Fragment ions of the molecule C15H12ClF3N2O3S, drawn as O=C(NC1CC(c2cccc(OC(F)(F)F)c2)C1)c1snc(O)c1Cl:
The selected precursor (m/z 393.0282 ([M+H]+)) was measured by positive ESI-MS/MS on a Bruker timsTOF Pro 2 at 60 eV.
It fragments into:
big peaks, >30%: m/z 109.0453	118.9358 [C3ClOS+]	127.0548 [C10H7+]	128.0625 [C10H8+]	129.0700 [C10H9+]	135.9623 [C3H3ClNOS+]	175.0372 [C8H6F3O+]
mid-size peaks, 5-30%: m/z 82.9831	83.0302	90.9408	92.9564	100.9933	103.0546 [C8H7+]	115.0546 [C9H7+]	117.9520	131.0498	134.0531	161.9418	200.0449
CCS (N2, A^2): 181.5
